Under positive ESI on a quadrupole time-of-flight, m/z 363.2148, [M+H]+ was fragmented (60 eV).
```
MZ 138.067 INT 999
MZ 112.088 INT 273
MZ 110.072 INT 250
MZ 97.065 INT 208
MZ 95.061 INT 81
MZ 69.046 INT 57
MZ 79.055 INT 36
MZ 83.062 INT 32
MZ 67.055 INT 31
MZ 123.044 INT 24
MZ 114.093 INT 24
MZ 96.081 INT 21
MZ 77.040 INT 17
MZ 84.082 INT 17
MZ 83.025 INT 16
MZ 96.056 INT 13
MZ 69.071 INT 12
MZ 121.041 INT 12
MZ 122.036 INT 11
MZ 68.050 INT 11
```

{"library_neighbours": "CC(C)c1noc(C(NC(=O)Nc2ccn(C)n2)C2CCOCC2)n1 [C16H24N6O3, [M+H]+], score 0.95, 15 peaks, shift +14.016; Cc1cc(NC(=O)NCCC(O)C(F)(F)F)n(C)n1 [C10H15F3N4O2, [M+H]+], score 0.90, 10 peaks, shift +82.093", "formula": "C17H26N6O3", "smiles": "Cc1cc(NC(=O)NC(c2nc(C(C)C)no2)C2CCOCC2)nn1C"}
